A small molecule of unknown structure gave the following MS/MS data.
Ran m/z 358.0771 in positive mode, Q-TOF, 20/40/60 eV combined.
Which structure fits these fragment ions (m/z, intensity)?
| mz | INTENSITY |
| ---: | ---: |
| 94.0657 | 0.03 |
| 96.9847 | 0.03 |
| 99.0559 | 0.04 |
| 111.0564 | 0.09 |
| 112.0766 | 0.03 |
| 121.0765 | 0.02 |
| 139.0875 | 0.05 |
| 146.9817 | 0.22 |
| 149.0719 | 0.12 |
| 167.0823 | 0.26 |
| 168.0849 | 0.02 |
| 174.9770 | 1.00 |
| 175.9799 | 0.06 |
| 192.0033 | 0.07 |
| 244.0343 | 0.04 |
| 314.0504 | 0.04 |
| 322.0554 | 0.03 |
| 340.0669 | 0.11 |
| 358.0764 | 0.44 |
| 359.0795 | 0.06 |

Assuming [M+H]+, subtracting the adduct gives 358.0771 - 1.0073 = 357.0698 Da for the neutral.
Formula: C15H14ClF2N3O3, +1.8 ppm, RDBE 9 (one of 116 candidates at 10 ppm).
Breaking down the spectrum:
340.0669 C15H13ClF2N3O2+, loss of water (H2O)
322.0554 C15H11ClF2N3O+, loss of two waters (H4O2)
314.0504 C13H11ClF2N3O2+, loss of C2H4O
244.0343 C11H9ClF2NO+, loss of C4H6N2O2
192.0033 C7H5ClF2NO+, loss of C8H10N2O2
174.9770 C7H2ClF2O+, loss of C8H13N3O2
146.9817 C6H2ClF2+, loss of C9H13N3O3
99.0559 C4H7N2O+, loss of C11H8ClF2NO2
Each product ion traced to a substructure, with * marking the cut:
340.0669 *CC(NC(=O)c1cc(F)c(Cl)cc1F)C(C*)Oc1cnn(C)c1
314.0504 *C(NC(=O)c1cc(F)c(Cl)cc1F)C(*)Oc1cnn(C)c1
192.0033 *NC(=O)c1cc(F)c(Cl)cc1F
174.9770 *C(=O)c1cc(F)c(Cl)cc1F
Our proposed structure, Cn1cc(OC2COCC2NC(=O)c2cc(F)c(Cl)cc2F)cn1, matches the formula C15H14ClF2N3O3.
